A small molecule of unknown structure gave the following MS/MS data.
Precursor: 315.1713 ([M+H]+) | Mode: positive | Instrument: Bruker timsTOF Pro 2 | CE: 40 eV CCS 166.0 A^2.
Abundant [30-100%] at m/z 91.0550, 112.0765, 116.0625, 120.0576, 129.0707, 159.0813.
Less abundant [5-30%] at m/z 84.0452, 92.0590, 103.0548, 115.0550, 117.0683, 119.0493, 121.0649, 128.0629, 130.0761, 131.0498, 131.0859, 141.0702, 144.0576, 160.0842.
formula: C18H22N2O3
name: 1-ethyl-5-oxo-N-{2-[4-(prop-2-yn-1-yloxy)phenyl]ethyl}pyrrolidine-3-carboxamide
smiles: C#CCOc1ccc(CCNC(=O)C2CC(=O)N(CC)C2)cc1
